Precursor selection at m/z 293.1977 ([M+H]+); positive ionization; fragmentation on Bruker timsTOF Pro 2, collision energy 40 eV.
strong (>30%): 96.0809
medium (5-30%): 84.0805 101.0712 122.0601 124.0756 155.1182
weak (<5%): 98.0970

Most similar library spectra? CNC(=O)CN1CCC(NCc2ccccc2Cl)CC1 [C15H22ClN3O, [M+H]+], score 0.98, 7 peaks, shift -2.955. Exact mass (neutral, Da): 292.1899. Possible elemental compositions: C15H24N4O2 (+1.7 ppm), C12H25FN4O3 (-2.2 ppm), C13H29N2O3P (-4.0 ppm), C10H25ClN8 (+4.6 ppm), C12H28N4O2S (-9.8 ppm); 10 CHNOPSFCl formulas within 10 ppm. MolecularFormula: C15H24N4O2. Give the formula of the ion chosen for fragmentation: C15H25N4O2+. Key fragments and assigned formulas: 155.1182 C8H15N2O+; 124.0756 C7H10NO+; 122.0601 C7H8NO+; 101.0712 C4H9N2O+; 96.0809 C6H10N+; 84.0805 C5H10N+. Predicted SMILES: CNC(=O)CN1CCC(NCc2cccc(OC)n2)CC1.
